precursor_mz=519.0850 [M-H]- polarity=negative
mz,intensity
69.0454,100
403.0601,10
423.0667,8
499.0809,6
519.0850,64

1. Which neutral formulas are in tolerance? C29H22ClFO4S (+2.2 ppm), C21H18ClF5N4O4 (-2.7 ppm), C23H14F6N6S (+3.4 ppm), C29H23Cl2FN2S (-3.9 ppm); 331 CHNOPSFCl formulas within 5 ppm
2. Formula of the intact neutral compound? C21H18ClF5N4O4
3. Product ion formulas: 499.0809 C21H16ClF4N4O4-
4. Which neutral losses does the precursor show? FH (hydrogen fluoride) to 499.0809
5. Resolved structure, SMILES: CCn1c(CO)nn(-c2cc(OC(C)C(F)(F)F)c(C(=O)Nc3c(F)cccc3Cl)cc2F)c1=O
6. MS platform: Orbitrap ID-X
7. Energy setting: 20% (normalized)
